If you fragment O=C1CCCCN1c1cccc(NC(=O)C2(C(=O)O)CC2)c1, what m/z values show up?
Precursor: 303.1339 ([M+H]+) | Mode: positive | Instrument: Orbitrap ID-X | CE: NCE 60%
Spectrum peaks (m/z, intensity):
43.0177,9%|53.0019,17%|55.0540,21%|69.0331,8%|82.0648,27%|92.0491,18%|95.0124,48%|110.0598,14%|113.0230,20%|130.0649,11%|135.0915,9%|137.0115,13%|145.0758,8%|147.0914,42%|173.0710,8%|174.0913,15%|191.1178,100%|201.0659,14%|202.0737,7%|241.0974,11%
